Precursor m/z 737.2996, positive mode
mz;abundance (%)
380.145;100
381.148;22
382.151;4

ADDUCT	[2M+Na]+
FORMULA	C18H22F3NO3
INSTRUMENT	Bruker timsTOF Pro 2
COLLISION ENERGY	20 eV
CCS	265.4
